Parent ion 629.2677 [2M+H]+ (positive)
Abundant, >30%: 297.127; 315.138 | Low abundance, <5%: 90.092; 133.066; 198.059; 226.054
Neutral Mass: 314.1300
Formula: C14H22N2O4S
Fragments: 226.054 C10H12NO3S+, 198.059 C9H12NO2S+, 133.066 C9H9O+
Smiles: CNS(=O)(=O)c1ccc(CCC(=O)NCC(C)CO)cc1
Instrument: Bruker timsTOF Pro 2
Collision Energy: 20/40/60 eV combined
Ccs: 229.6
